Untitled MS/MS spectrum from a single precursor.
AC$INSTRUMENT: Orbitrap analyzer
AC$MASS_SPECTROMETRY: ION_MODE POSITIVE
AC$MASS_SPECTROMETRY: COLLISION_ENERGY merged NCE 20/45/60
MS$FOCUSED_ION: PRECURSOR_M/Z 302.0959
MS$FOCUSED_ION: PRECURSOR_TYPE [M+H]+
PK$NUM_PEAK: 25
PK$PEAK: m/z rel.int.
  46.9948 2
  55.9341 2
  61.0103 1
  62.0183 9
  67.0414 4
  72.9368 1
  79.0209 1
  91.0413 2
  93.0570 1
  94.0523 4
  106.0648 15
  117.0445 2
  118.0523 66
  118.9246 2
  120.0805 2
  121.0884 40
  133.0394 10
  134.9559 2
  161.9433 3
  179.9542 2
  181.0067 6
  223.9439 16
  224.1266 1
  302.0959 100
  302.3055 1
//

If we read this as [M+H]+, the neutral should be 302.0959 - 1.0073 = 301.0886 Da.
20 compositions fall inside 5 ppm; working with C15H15N3O2S (+0.4 ppm; RDBE 10).
Fragment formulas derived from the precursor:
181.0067 C7H5N2O2S+, loss of C8H11N
121.0884 C8H11N+, loss of C7H5N2O2S
118.0523 C7H6N2+, loss of C8H10NO2S
106.0648 C7H8N+, loss of C8H8N2O2S
Which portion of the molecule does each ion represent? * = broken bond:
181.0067 *S(=O)(=O)c1c[nH]c2ncccc12
121.0884 *Nc1cccc(CC)c1
118.0523 *c1c[nH]c2ncccc12
106.0648 *Cc1cccc(N*)c1
Here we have N-(3-ethylphenyl)-1H-pyrrolo[2,3-b]pyridine-3-sulfonamide, C15H15N3O2S, whose SMILES is CCc1cccc(NS(=O)(=O)c2c[nH]c3ncccc23)c1.
